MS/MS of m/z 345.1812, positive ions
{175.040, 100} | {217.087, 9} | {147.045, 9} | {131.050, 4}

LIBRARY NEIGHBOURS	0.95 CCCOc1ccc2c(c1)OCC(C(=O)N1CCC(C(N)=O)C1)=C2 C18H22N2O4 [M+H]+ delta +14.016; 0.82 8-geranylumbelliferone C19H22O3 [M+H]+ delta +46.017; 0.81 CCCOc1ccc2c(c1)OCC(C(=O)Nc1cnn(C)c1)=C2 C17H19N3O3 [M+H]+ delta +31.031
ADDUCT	[M+H]+
CANDIDATE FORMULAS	C19H24N2O4 (+0.9 ppm), C16H28ClF3O2 (+2.7 ppm), C18H29ClO4 (-4.4 ppm), C15H30ClFO5 (-7.7 ppm), C19H25ClN4 (-8.3 ppm); 51 CHNOPSFCl formulas within 10 ppm
FORMULA	C19H24N2O4
DIAGNOSTIC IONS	147.045 = coumaroyl acylium
SMILES	C(N)(=O)C1CCCN(C(=O)C2=Cc3ccc(OCCC)cc3OC2)C1
INSTRUMENT	Bruker timsTOF Pro 2
COLLISION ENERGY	40 eV
CCS	190.1
